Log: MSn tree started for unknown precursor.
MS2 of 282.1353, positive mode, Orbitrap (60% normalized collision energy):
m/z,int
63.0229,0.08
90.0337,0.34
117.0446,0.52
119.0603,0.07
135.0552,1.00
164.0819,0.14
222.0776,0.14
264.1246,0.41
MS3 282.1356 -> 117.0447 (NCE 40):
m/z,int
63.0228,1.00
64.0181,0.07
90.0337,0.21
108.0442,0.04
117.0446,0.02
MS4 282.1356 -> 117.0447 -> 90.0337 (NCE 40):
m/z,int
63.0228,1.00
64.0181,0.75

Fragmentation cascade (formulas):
C15H16N5O+ -(C8H11N3O)-> C7H5N2+ -(CHN)-> C6H4N+
Q: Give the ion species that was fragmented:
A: [M+H]+
Q: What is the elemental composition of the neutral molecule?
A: C15H15N5O
Q: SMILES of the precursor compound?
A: Cc1nc(C(=O)Nc2cc3n(n2)CCCC3)ccc1C#N
